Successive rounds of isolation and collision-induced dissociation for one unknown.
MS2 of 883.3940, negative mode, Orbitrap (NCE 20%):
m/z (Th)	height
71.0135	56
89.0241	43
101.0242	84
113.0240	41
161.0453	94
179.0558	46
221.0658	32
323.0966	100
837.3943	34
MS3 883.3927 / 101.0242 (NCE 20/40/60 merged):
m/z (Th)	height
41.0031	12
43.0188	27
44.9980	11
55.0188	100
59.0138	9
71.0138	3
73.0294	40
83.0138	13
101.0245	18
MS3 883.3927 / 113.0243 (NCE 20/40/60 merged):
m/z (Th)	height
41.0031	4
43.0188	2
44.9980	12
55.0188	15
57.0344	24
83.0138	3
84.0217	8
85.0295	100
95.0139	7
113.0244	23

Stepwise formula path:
C43H63O19-, minus C39H58O16 gives C4H5O3-
C43H63O19-, minus C38H58O16 gives C5H5O3-
Q: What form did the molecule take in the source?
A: [M+HCOO]-
Q: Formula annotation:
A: C42H62O17
Q: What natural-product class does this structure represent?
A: Terpenoids; Steroids
Q: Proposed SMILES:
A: COC1CC(OC2CCC3(C)C(CCC45OC46CC=C(C4=CC(=O)OC4)C6(C)CCC35)C2)OC(C)C1OC1OC(COC2OC(CO)C(O)C(O)C2O)C(O)C(O)C1O
Q: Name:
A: Dehydroadynerigenin beta-neritrioside
Q: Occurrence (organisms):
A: Nerium oleander
